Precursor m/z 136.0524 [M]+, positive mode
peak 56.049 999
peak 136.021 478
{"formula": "C8H8O2", "rdbe": "5", "instrument": "Orbitrap ID-X", "collision_energy": "NCE 20/45/60 merged"}
